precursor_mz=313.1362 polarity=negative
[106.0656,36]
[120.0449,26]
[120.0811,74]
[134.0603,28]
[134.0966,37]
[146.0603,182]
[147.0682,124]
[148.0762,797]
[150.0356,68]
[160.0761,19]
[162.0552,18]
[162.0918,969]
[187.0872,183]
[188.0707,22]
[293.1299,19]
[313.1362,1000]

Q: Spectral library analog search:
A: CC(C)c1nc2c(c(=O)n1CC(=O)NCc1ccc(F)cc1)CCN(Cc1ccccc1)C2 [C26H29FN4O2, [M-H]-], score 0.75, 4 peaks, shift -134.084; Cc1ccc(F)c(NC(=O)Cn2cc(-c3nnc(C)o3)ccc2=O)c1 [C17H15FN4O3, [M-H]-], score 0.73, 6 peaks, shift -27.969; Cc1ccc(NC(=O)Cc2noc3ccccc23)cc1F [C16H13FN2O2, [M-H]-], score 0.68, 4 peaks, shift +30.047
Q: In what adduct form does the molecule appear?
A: [M-H]-
Q: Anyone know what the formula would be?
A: C18H19FN2O2
Q: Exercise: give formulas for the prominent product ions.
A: 187.0872 C11H11N2O-, 162.0918 C10H12NO-, 150.0356 C8H5FNO-, 148.0762 C9H10NO-, 147.0682 C9H9NO-, 146.0603 C9H8NO-, 134.0966 C9H12N-, 120.0811 C8H10N-
Q: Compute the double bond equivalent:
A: 10
Q: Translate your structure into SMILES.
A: O=C(COc1ccnc2c1CCCC2)NCc1ccccc1F
Q: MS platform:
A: Orbitrap ID-X
Q: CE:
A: NCE 20/30/60 merged
